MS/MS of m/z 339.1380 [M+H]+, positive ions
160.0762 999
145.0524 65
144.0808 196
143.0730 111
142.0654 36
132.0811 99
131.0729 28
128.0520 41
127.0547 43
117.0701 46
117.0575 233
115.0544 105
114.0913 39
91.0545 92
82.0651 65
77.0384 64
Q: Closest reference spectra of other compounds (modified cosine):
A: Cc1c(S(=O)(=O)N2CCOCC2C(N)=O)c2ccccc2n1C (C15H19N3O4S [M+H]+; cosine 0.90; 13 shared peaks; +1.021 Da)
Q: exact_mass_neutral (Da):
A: 338.1300
Q: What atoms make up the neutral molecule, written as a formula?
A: C16H22N2O4S
Q: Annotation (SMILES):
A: c1ccc2c(c1)c(S(=O)(=O)N1CC(OC)CC1CO)c(C)n2C
Q: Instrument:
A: Bruker timsTOF Pro 2
Q: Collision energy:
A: 60 eV
Q: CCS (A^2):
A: 171.6
